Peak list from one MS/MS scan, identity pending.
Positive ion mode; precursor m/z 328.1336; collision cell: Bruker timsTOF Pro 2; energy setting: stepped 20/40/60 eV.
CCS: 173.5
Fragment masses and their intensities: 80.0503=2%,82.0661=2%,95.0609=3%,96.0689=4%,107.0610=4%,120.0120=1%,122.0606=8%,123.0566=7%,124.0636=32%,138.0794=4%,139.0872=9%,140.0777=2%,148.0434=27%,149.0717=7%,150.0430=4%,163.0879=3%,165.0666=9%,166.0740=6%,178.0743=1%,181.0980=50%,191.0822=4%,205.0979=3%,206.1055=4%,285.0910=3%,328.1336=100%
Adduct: [M+H]+
Formula: C14H21N3O4S
Smiles: COc1ccc(NC(=O)CC2CS(=O)(=O)CCN2C)c(C)n1
